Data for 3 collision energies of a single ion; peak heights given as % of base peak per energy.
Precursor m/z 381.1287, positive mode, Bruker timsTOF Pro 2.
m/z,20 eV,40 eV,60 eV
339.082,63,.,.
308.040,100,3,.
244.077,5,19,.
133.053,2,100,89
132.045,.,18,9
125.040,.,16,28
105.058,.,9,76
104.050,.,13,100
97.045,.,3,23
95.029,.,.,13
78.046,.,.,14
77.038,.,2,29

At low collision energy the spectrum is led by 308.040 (C14H11FNO4S+); at high energy, 104.050 (C7H6N+) takes over.
ADDUCT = [M+H]+
FRAGMENTS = 339.082 C15H16FN2O4S+, 308.040 C14H11FNO4S+, 244.077 C14H11FNO2+, 125.040 C7H6FO+, 105.058 C7H7N+, 104.050 C7H6N+, 97.045 C6H6F+, 95.029 C6H4F+
FORMULA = C18H21FN2O4S
SMILES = CC(C)N(C)S(=O)(=O)c1ccc(NC(=O)COc2ccccc2F)cc1
